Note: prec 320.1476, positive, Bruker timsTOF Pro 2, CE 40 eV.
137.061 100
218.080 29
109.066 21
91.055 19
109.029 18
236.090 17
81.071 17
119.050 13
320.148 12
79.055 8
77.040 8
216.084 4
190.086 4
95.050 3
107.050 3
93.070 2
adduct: [M+H]+
formula: C15H20F3NO3
smiles: CC(C)c1ccoc1C(=O)N(CC(F)(F)F)C1CCCOC1
